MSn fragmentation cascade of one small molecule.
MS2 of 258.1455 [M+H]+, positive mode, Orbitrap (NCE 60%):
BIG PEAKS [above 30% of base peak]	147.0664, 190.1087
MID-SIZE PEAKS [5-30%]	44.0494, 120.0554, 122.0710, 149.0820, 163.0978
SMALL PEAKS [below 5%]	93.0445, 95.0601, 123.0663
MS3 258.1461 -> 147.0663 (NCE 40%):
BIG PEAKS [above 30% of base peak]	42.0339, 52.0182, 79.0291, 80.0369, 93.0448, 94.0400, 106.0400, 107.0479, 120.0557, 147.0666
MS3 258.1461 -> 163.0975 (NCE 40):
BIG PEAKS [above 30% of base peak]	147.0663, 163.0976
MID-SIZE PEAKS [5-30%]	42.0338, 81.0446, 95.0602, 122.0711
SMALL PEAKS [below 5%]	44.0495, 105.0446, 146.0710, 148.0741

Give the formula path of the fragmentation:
C12H16N7+ -(C5H9N3)-> C7H7N4+
- Which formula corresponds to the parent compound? C12H15N7
- Output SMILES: Cc1nc(NCCn2cccn2)c2cnn(C)c2n1
